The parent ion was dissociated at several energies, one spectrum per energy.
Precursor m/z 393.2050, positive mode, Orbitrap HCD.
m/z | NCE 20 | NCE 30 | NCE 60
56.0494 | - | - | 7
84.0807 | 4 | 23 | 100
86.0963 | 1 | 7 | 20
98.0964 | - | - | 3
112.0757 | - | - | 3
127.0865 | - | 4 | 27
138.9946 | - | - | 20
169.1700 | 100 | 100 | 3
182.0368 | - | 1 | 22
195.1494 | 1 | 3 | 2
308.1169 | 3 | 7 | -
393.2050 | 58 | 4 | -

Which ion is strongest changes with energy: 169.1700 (C10H21N2+) at the low end, 84.0807 (C5H10N+) at the high end.
adduct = [M+H]+
fragments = 182.0368 C9H9ClNO+, 169.1700 C10H21N2+, 138.9946 C7H4ClO+, 127.0865 C6H11N2O+, 86.0963 C5H12N+, 84.0807 C5H10N+
formula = C20H29ClN4O2
smiles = C1CCCN(CC2CCCN2C(=O)NCCNC(=O)c2ccccc2Cl)C1
